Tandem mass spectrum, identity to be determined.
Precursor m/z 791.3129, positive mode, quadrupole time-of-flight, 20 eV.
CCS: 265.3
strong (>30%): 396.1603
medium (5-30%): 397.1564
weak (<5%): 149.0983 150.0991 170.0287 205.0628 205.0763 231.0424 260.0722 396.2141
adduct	[2M+H]+
formula	C18H25N3O5S
smiles	C1CS(=O)(=O)C2(CN(C(=O)NCc3ccc(OC(C)C)cc3)C2)C1C(N)=O
